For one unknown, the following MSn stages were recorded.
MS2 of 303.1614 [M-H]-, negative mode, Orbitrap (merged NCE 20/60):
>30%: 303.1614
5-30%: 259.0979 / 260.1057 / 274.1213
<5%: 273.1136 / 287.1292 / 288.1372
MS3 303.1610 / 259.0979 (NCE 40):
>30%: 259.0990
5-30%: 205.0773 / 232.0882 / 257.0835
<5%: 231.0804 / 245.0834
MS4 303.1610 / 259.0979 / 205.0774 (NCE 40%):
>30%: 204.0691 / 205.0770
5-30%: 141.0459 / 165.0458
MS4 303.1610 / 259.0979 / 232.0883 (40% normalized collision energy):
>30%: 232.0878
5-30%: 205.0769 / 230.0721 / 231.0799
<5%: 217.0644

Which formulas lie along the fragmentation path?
C19H19N4-, minus C3H8 gives C16H11N4-, minus C2H2N2 gives C14H9N2-
C19H19N4-, minus C3H8 gives C16H11N4-, minus CHN gives C15H10N3-
Anyone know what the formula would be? C19H20N4. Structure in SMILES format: CCCc1nc2c(C)cc(-c3nc4ccccc4n3C)cc2[nH]1.
